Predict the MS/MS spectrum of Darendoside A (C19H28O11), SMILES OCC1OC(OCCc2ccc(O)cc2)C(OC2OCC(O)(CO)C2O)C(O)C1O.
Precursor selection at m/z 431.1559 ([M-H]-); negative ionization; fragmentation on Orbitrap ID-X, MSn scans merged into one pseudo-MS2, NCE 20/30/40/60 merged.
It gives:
59.014 : 100 C2H3O2-
99.009 : 92 C4H3O3-
89.024 : 65 C3H5O3-
431.153 : 65 C19H27O11-
85.029 : 50 C4H5O2-
191.055 : 42 C7H11O6-
71.014 : 41 C3H3O2-
113.024 : 41 C5H5O3-
43.019 : 40 C2H3O-
73.029 : 38 C3H5O2-
149.045 : 34 C5H9O5-
161.045 : 27 C6H9O5-
101.024 : 27 C4H5O3-
119.035 : 22 C4H7O4-
119.050 : 21 C8H7O-
44.998 : 20 CHO2-
